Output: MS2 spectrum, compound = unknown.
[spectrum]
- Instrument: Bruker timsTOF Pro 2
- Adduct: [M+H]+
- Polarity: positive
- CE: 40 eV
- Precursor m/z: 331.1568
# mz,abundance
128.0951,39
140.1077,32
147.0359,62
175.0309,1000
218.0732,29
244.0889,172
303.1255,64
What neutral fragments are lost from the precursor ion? C2H4 (ethylene) to 303.1255, C4H9NO (morpholine) to 244.0889
From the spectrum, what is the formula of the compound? C17H19FN4O2
Propose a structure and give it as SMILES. O=C(c1cc2nccnc2cc1F)N1CCC(N2CCOCC2)C1
